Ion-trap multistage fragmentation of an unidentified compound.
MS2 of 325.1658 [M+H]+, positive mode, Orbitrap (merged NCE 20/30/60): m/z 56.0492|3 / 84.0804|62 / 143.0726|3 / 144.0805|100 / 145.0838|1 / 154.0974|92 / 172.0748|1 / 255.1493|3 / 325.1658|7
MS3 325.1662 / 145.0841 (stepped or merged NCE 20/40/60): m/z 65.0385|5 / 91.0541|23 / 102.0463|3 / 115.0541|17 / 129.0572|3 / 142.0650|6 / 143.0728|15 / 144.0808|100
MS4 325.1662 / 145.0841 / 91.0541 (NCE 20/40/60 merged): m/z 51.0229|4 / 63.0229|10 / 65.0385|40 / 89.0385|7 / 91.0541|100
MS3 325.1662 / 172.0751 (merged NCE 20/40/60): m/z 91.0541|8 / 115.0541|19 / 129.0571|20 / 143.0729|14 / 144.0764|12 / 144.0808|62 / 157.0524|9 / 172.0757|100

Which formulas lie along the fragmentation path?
C18H21N4O2+, minus C7H11N3O gives C11H10NO+
Proposed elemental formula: C18H20N4O2
Can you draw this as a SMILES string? Cc1cccc2c(CC(=O)N3CCCCC3c3ncon3)c[nH]c12
Which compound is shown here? 2-(7-methyl-1H-indol-3-yl)-1-[2-(1,2,4-oxadiazol-3-yl)piperidin-1-yl]ethan-1-one
